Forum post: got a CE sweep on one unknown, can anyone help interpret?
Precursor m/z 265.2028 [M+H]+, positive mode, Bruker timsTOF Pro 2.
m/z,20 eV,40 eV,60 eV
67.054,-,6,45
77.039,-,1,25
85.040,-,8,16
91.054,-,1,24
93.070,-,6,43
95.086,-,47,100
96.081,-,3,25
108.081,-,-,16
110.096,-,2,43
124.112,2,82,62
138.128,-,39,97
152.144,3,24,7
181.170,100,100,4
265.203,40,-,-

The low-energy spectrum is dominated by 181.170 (C11H21N2+), the high-energy spectrum by 95.086 (C7H11+).
Q: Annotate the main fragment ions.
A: 181.170 C11H21N2+; 152.144 C10H18N+; 138.128 C9H16N+; 124.112 C8H14N+; 110.096 C7H12N+; 108.081 C7H10N+; 96.081 C6H10N+; 95.086 C7H11+
Q: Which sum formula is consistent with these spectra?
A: C14H24N4O
Q: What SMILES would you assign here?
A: Cc1nnc(CN2CCN(C)CC23CCCCC3)o1
